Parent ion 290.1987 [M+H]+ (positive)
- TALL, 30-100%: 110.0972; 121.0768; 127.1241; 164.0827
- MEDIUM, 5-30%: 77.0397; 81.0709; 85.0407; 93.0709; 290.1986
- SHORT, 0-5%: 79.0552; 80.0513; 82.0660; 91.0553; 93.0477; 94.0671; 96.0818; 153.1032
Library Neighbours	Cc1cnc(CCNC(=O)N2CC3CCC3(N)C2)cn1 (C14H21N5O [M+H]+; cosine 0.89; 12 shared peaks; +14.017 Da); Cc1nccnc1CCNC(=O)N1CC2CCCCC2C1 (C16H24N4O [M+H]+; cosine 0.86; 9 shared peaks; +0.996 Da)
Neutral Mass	289.1903
Candidate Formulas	C12H24FN5O2 (+0.1 ppm), C15H23N5O (+4.0 ppm), C12H27N5OS (-7.6 ppm), C10H23F4N5 (+8.5 ppm); 8 CHNOPSFCl formulas within 10 ppm
Formula	C15H23N5O
Precursor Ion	C15H24N5O+
Fragments	164.0827 C8H10N3O+, 127.1241 C7H15N2+, 121.0768 C7H9N2+
Name	8-amino-N-[2-(5-methylpyrazin-2-yl)ethyl]-6-azaspiro[3.4]octane-6-carboxamide
Smiles	Cc1cnc(CCNC(=O)N2CC(N)C3(CCC3)C2)cn1
Instrument	Bruker timsTOF Pro 2
Collision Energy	stepped 20/40/60 eV
